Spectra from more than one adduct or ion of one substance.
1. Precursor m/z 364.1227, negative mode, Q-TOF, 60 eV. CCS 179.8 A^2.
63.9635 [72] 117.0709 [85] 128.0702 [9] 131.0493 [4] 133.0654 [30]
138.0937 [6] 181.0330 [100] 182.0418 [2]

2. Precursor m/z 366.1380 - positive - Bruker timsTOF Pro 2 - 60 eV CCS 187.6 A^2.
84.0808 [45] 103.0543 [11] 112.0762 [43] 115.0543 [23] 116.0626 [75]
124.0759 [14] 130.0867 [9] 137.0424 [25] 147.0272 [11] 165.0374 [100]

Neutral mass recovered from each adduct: 365.1300 from 364.1227 as [M-H]-; 365.1307 from 366.1380 as [M+H]+.
FORMULA	C18H23NO5S
FRAGMENTS	from the [M-H]- precursor, 181.0330 C9H9O2S-; 138.0937 C8H12NO-; 128.0702 C6H10NO2-; 117.0709 C9H9-; 63.9635 O2S-
NAME	1-[3-(2,3-dihydro-1H-indene-5-sulfonyl)propanoyl]piperidine-3-carboxylic acid
SMILES	O=C(O)C1CCCN(C(=O)CCS(=O)(=O)c2ccc3c(c2)CCC3)C1
